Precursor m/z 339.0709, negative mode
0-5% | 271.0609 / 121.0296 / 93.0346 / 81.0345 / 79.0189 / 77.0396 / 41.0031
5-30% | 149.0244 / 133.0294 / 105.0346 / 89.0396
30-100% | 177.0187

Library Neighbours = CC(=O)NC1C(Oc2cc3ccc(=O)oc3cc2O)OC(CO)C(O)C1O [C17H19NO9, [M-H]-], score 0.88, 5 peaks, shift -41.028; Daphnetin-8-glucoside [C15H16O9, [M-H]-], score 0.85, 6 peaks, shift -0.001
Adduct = [M-H]-
Formula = C15H16O9
Class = Phenylpropanoids and polyketides > Coumarins and derivatives
Smiles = O=c1ccc2cc(O)c(OC3OC(CO)C(O)C(O)C3O)cc2o1
Name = Cichoriin
Main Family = Asteraceae
Instrument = Orbitrap ID-X, MSn scans merged into one pseudo-MS2
Collision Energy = NCE 20/30/40/60 merged
